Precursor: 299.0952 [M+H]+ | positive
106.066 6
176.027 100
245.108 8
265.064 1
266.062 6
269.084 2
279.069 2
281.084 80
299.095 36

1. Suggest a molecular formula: C17H15ClN2O
2. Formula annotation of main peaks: 281.084 C17H14ClN2+; 266.062 C16H11ClN2+; 245.108 C17H13N2+; 176.027 C10H7ClN+; 106.066 C7H8N+
3. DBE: 11
4. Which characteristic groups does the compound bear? alcohol; aniline nitrogen; benzene ring; pyridine; aryl chloride
5. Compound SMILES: OCc1cccc(NCc2cc(Cl)cc3cccnc23)c1
6. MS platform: Bruker timsTOF Pro 2
7. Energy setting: 20 eV
8. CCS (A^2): 168.6
